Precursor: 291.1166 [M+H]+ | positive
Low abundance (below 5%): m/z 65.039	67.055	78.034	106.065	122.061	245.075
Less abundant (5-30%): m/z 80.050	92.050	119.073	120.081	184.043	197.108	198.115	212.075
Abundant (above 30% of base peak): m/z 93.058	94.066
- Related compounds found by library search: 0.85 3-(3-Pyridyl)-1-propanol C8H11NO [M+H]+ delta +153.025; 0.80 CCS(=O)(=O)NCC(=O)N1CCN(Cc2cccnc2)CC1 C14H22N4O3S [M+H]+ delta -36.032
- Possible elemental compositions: C9H17F3N2O5 (+1.3 ppm), C15H18N2O2S (+1.5 ppm), C16H19O3P (+7.4 ppm); 38 CHNOPSFCl formulas within 10 ppm
- State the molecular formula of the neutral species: C15H18N2O2S
- Write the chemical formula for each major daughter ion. 94.066 C6H8N+; 93.058 C6H7N+; 92.050 C6H6N+
- SMILES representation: CCS(=O)(=O)c1ccc(N(C)Cc2cccnc2)cc1
- MS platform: Bruker timsTOF Pro 2
- Energy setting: 40 eV
- Collision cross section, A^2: 166.8
